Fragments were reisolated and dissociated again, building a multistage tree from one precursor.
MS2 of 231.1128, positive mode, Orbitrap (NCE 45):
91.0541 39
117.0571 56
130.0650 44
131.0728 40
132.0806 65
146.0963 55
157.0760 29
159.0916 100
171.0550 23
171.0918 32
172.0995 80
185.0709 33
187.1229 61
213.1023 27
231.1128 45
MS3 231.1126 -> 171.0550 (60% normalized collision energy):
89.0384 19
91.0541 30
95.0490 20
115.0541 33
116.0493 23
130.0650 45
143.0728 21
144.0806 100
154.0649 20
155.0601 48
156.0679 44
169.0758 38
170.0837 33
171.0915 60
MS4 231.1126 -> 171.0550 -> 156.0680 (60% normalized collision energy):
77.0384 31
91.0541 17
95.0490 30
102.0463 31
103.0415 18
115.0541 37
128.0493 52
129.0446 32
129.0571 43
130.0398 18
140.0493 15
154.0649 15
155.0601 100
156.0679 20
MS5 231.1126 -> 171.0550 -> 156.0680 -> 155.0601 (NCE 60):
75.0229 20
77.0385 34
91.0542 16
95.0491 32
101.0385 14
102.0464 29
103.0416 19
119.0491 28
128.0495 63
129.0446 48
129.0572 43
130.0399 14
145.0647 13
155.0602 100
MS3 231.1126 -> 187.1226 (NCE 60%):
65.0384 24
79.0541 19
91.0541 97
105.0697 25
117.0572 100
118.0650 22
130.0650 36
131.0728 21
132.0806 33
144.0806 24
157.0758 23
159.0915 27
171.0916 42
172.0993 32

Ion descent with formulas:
C13H15N2O2+ -(C3H8O)-> C10H7N2O+
C13H15N2O2+ -(CO2)-> C12H15N2+
Q: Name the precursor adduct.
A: [M+H]+
Q: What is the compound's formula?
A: C13H14N2O2
Q: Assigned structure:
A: CCc1c(C(=O)O)cnn1-c1ccc(C)cc1
Q: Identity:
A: 5-ethyl-1-(4-methylphenyl)-1H-pyrazole-4-carboxylic acid
